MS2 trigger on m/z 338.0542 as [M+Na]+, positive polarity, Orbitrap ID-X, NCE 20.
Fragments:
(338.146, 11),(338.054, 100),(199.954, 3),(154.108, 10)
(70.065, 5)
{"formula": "C13H12F3N3OS", "groups": "amide, thiophene, pyrimidine, trifluoromethyl", "smiles": "Cc1cc(C(F)(F)F)nc(CCNC(=O)c2ccsc2)n1"}
